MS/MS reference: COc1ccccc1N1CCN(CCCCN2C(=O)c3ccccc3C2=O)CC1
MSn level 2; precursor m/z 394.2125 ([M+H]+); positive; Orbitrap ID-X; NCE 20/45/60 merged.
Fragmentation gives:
  91.0540|26 [C7H7+]
  94.0649|21 [C6H8N+]
  98.0963|34 [C6H12N+]
  118.0650|103 [C8H8N+]
  119.0728|37 [C8H9N+]
  120.0443|155 [C7H6NO+]
  121.0521|121 [C7H7NO+]
  130.0286|28 [C8H4NO+]
  134.0599|25 [C8H8NO+]
  135.0679|31 [C8H9NO+]
  148.0393|25 [C8H6NO2+]
  150.0913|288 [C9H12NO+]
  160.0394|1000 [C9H6NO2+]
  190.1102|109 [C11H14N2O+]
  202.0865|169 [C12H12NO2+]
  231.1135|31 [C13H15N2O2+]
  245.1289|149 [C14H17N2O2+]
  394.2129|291 [C23H28N3O3+]
